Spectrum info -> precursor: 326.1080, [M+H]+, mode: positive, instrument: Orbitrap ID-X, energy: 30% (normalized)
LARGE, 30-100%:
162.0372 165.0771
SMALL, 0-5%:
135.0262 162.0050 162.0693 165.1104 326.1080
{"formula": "C16H15N5OS", "precursor_ion": "C16H16N5OS+", "fragments": "165.0771 C7H9N4O+, 162.0372 C9H8NS+", "groups": "amide; benzene ring; thiazole; pyrimidine", "smiles": "CN(C)c1ncc(NC(=O)c2nc(-c3ccccc3)cs2)cn1"}
